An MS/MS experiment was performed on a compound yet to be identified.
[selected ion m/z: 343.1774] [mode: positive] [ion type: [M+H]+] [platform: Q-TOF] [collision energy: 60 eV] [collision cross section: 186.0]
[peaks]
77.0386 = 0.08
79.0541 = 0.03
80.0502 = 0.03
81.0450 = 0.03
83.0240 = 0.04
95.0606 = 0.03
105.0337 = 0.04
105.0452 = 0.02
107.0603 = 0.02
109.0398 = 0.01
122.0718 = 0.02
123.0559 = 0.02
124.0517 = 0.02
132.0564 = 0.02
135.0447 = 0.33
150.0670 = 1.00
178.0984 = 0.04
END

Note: [M+H]+ assumed; M = 343.1774 - 1.0073 = 342.1701 Da.
Mass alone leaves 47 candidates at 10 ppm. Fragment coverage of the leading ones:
C15H23FN4O4 -0.6 ppm, 100%
C11H22N10OS +0.7 ppm, 100%
C16H27N2O4P -2.1 ppm, 100%
C18H22N4O3 +2.7 ppm, 100%
Parsimony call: C18H22N4O3 (+2.7 ppm, RDBE 10) beats C15H23FN4O4, which covers the fragments equally but needs more heteroatom kinds.
Fragment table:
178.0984 C9H12N3O+, loss of C9H11NO2
150.0670 C7H8N3O+, loss of C11H15NO2
135.0447 C8H7O2+, loss of C10H16N4O; methylenedioxybenzyl or methoxybenzoyl
105.0337 C7H5O+, loss of C11H18N4O2
95.0606 C5H7N2+, loss of C13H16N2O3
83.0240 C3H3N2O+, loss of C15H20N2O2
81.0450 C4H5N2+, loss of C14H18N2O3
77.0386 C6H5+, loss of C12H18N4O3; phenyl
Compound: 3-[(1,3-dioxaindan-5-yl)methyl]-1-(3-cyclobutyl-1-methyl-1H-pyrazol-5-yl)-3-methylurea. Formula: C18H22N4O3. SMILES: CN(Cc1ccc2c(c1)OCO2)C(=O)Nc1cc(C2CCC2)nn1C.
